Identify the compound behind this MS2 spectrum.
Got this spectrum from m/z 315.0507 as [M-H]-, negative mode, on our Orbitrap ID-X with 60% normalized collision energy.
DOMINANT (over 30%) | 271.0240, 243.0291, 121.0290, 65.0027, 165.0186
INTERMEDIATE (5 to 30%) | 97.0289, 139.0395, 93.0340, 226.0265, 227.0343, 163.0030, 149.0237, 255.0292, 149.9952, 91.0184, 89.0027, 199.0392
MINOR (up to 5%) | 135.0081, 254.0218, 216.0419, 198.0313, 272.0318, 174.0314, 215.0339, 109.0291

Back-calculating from [M-H]-, 315.0507 + 1.0073 yields a neutral mass of 316.0580 Da.
How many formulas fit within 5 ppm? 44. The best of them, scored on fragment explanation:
C16H12O7 -1.0 ppm, 100%
C11H13ClN4O5 +1.7 ppm, 100%
C10H13N4O6P +2.2 ppm, 100%
Fragment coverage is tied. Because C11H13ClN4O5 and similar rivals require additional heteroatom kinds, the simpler C16H12O7 is chosen (-1.0 ppm; RDBE 11).
What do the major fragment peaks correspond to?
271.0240 C14H7O6-, loss of C2H4O
165.0186 C8H5O4-, loss of C8H6O3
163.0030 C8H3O4-, loss of C8H8O3
149.0237 C8H5O3-, loss of C8H6O4
93.0340 C6H5O-, loss of C10H6O6
Pretty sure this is Azaleatin, C16H12O7, SMILES COc1cc(O)cc2oc(-c3ccc(O)c(O)c3)c(O)c(=O)c12.
Compound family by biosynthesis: Shikimates and Phenylpropanoids; Flavonoids; Flavonols
